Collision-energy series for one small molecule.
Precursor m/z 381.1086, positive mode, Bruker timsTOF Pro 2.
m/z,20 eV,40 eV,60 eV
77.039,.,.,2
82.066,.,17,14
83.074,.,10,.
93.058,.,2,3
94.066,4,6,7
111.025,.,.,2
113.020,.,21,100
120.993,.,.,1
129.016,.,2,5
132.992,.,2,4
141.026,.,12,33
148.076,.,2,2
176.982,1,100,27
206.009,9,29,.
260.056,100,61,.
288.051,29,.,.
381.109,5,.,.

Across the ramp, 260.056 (C11H12F2NO2S+) is the base peak at the low end and 113.020 (C6H3F2+) at the high end.
Give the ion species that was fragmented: [M+H]+
Formula: C18H18F2N2O3S
Canonical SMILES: O=C(Nc1ccccc1)C1CCN(S(=O)(=O)c2cccc(F)c2F)CC1
